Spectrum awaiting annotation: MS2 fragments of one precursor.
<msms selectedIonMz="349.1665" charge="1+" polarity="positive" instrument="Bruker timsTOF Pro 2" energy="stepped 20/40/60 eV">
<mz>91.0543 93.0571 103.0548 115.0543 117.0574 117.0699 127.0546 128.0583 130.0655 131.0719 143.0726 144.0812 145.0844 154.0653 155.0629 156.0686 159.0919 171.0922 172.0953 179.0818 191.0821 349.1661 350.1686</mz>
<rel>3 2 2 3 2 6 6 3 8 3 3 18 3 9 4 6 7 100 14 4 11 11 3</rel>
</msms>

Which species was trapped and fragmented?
[M+H]+
So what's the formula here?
C20H20N4O2
Can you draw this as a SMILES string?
Cc1cccc(-c2[nH]ncc2CNc2ccc(N3CCOC3=O)cc2)c1
